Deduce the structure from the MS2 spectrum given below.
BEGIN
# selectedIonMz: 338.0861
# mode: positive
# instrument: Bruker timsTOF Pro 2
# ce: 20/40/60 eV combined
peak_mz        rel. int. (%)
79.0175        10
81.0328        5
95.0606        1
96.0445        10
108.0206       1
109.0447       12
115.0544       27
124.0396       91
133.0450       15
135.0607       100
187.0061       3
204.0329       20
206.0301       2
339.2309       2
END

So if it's [M+H]+, the molecule itself is 338.0861 - 1.0073 = 337.0788 Da.
Taking C16H16FNO4S from the 82 candidates at 10 ppm (+1.2 ppm error, RDBE 9).
Explaining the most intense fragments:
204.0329 C7H10NO4S+, loss of C9H7F
135.0607 C9H8F+, loss of C7H9NO4S
133.0450 C9H6F+, loss of C7H11NO4S
124.0396 C6H6NO2+, loss of C10H11FO2S
115.0544 C9H7+, loss of C7H10FNO4S
109.0447 C7H6F+, loss of C9H11NO4S; fluorobenzyl
96.0445 C5H6NO+, loss of C11H11FO3S
Possible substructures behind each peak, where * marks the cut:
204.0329 *NC(=O)c1ccc(CS(C)(=O)=O)o1
135.0607 *C1CCc2c(F)cccc21
133.0450 *C1CCc2c(F)cccc21
124.0396 *Cc1ccc(C(=O)N*)o1
Pretty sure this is CS(=O)(=O)Cc1ccc(C(=O)NC2CCc3c(F)cccc32)o1 - formula checks out as C16H16FNO4S.
